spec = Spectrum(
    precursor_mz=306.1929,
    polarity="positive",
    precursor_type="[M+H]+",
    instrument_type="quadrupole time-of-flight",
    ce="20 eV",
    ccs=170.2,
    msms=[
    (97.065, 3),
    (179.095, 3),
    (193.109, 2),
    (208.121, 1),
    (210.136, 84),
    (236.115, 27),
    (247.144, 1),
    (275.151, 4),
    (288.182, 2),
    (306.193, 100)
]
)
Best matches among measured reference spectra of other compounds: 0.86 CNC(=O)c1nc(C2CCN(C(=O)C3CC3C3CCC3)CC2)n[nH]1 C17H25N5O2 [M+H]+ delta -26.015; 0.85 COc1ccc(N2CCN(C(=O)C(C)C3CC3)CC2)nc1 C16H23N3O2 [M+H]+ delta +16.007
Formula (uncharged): C15H23N5O2
Can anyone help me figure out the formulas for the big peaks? 275.151 C14H19N4O2+; 236.115 C10H14N5O2+; 210.136 C9H16N5O+
Translate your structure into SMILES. CNC(=O)c1nc(C2CCN(C(=O)CC3CC3C)CC2)n[nH]1
Q: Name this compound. N-methyl-3-{1-[2-(2-methylcyclopropyl)acetyl]piperidin-4-yl}-1H-1,2,4-triazole-5-carboxamide
